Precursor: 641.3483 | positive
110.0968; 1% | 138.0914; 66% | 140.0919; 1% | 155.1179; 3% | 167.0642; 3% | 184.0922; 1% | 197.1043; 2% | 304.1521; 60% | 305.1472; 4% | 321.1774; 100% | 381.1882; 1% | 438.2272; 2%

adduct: [2M+H]+
neutral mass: 320.1700
formula: C18H22F2N2O
precursor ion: C36H45F4N4O2+
fragments: 321.1774 C18H23F2N2O+; 155.1179 C8H15N2O+; 138.0914 C8H12NO+
smiles: O=C1CCC(NC2CC(c3cc(F)cc(F)c3)C2)C2(CCC2)N1
instrument: Bruker timsTOF Pro 2
collision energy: 40 eV
ccs: 251.3
